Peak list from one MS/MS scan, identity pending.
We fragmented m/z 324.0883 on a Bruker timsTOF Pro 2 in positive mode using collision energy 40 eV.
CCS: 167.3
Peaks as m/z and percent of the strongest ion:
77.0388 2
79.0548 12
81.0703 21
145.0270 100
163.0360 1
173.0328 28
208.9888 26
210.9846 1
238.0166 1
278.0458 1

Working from [M+H]+: M = 324.0883 - 1.0073 = 323.0810 Da.
67 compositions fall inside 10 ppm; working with C13H16F3NO3S (+2.2 ppm; RDBE 5).
Candidate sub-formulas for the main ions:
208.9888 C7H4F3O2S+, loss of C6H13NO
145.0270 C7H4F3+, loss of C6H13NO3S
81.0703 C6H9+, loss of C7H8F3NO3S
79.0548 C6H7+, loss of C7H10F3NO3S
Which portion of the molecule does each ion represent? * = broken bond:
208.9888 *S(=O)(=O)c1ccc(C(F)(F)F)cc1
145.0270 *c1ccc(C(F)(F)F)cc1
79.0548 *c1ccc(*)cc1
Annotation: O=S(=O)(NCCC1CCCO1)c1ccc(C(F)(F)F)cc1, C13H16F3NO3S
